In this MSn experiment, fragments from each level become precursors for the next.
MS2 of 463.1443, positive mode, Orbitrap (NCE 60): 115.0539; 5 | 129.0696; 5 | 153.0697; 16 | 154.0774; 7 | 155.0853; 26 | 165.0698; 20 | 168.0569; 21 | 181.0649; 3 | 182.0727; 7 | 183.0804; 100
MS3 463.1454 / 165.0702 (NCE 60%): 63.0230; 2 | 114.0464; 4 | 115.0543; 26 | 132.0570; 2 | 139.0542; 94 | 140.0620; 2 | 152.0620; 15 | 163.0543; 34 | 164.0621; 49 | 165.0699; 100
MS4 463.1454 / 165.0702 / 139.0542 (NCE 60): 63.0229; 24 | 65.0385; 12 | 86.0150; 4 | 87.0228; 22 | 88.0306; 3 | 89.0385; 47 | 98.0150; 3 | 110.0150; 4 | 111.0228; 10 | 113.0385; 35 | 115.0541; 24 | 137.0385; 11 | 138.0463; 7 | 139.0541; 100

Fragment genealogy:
C21H21F6N2O3+, minus C8H12F6N2O3 gives C13H9+, minus C2H2 gives C11H7+
Adduct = [M+H]+
Formula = C21H20F6N2O3
Class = Benzene and substituted derivatives / Diphenylethers
Smiles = O=C(OC(C(F)(F)F)C(F)(F)F)N1CCN(Cc2cccc(Oc3ccccc3)c2)CC1
